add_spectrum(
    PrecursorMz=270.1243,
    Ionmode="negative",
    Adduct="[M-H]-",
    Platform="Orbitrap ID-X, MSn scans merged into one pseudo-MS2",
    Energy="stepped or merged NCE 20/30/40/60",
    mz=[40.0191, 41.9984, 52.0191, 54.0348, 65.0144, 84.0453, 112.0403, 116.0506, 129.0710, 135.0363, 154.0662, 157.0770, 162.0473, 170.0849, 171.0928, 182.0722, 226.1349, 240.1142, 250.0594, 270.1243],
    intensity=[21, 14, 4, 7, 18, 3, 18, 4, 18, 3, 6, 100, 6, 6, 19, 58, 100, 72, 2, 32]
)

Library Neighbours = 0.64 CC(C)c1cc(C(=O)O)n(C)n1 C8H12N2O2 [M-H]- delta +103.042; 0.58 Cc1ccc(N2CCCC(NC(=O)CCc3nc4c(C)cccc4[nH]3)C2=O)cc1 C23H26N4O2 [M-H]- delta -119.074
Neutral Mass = 271.1321
Candidate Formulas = C7H21N5O4S (+0.6 ppm), C15H17N3O2 (-1.8 ppm), C7H19ClFN7O (-2.9 ppm), C8H14FN9O (+3.8 ppm); 8 CHNOPSFCl formulas within 5 ppm
Formula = C15H17N3O2
Fragments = 240.1142 C14H14N3O-; 226.1349 C14H16N3-; 157.0770 C10H9N2-
Smiles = Cc1ccc(-c2cc(C(=O)NC3(CO)CC3)[nH]n2)cc1
